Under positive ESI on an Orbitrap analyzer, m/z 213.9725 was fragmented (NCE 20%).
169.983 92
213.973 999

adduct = [M+H]+
formula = C8H4ClNO2S
fragments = 169.983 C7H5ClNS+
groups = carboxylic acid, pyridine, thiophene, aryl chloride
smiles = O=C(O)c1sc2ncccc2c1Cl
name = 3-Chlorothieno[2,3-b]pyridine-2-carboxylic acid
